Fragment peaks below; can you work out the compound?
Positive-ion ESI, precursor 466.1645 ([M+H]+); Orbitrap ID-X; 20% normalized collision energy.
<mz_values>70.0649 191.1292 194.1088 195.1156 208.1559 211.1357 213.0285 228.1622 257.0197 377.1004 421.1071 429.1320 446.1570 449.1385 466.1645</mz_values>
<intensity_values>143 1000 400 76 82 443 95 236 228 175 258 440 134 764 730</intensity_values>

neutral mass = 465.1559
precursor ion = C20H23F3N7OS+
fragments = 449.1385 C20H20F3N6OS+, 429.1320 C20H19F2N6OS+, 211.1357 C10H16FN4+, 194.1088 C10H13FN3+, 191.1292 C10H15N4+
neutral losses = H3N (ammonia) to 449.1385
formula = C20H22F3N7OS
rdbe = 12
class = Azoles / Thiazoles
groups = amide, primary amine, aniline nitrogen, benzene ring, pyrazole, thiazole, aryl fluoride
smiles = Cn1ncc(NC(=O)c2nc(-c3c(F)cccc3F)sc2N)c1N1CCC(N)C(F)CC1
